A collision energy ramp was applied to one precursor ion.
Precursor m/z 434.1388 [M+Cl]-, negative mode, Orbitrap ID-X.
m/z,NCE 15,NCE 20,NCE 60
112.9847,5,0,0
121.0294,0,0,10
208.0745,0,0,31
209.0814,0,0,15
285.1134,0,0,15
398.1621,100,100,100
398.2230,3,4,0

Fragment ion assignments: 398.1621 C23H20N5O2-; 208.0745 C12H8N4-. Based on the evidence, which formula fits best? C23H21N5O2. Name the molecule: N-[3-(MORPHOLINE-4-CARBONYL)PHENYL]-2-PHENYLIMIDAZO[1,2-A]PYRAZIN-3-AMINE. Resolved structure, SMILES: O=C(c1cccc(Nc2c(-c3ccccc3)nc3cnccn23)c1)N1CCOCC1.
